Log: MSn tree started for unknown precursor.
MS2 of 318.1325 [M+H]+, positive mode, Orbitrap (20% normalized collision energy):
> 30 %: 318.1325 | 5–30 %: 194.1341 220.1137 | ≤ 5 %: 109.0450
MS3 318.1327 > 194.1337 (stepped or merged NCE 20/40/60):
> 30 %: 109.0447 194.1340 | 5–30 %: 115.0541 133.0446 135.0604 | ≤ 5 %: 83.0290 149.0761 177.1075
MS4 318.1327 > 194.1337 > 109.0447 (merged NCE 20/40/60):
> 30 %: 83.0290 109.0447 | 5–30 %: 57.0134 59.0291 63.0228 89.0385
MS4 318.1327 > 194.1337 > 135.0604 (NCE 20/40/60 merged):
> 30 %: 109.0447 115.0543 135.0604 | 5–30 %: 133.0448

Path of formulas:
C18H21FNOS+ -(C6H4OS)-> C12H17FN+ -(C5H11N)-> C7H6F+
C18H21FNOS+ -(C6H4OS)-> C12H17FN+ -(C3H9N)-> C9H8F+
Q: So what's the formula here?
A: C18H20FNOS
Q: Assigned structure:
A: O=C(Cc1cccs1)N1CCCCC(c2ccc(F)cc2)C1
